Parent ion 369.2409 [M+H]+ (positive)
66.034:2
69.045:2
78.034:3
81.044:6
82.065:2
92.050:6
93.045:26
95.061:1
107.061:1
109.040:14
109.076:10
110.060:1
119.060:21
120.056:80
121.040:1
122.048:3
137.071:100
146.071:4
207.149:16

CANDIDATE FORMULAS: C17H29FN6O2 (+0.1 ppm), C14H30F2N6O3 (-3.0 ppm), C20H28N6O (+3.2 ppm), C24H32O3 (-4.1 ppm), C17H38ClN2O2P (-6.3 ppm); 35 CHNOPSFCl formulas within 10 ppm
FORMULA: C20H28N6O
RDBE: 10
SMILES: CC(C)CCn1ncc(C(=O)NC(C)c2nnc3ccccn23)c1C(C)C
NAME: 1-(3-methylbutyl)-5-(propan-2-yl)-N-(1-{[1,2,4]triazolo[4,3-a]pyridin-3-yl}ethyl)-1H-pyrazole-4-carboxamide
INSTRUMENT: Bruker timsTOF Pro 2
COLLISION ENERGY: 60 eV
CCS: 201.4
